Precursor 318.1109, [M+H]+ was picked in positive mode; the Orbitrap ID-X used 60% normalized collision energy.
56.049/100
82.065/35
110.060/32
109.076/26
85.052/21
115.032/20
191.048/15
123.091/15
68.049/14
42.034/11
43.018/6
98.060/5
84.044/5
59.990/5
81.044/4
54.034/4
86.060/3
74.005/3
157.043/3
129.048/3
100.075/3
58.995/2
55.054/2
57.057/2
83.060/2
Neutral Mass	317.1045
Formula	C12H19N3O5S
Fragments	110.060 C6H8NO+; 82.065 C5H8N+; 56.049 C3H6N+
Smiles	O=S(=O)(c1cn(CC)c(C)n1)N1CCOC(CC(=O)O)C1
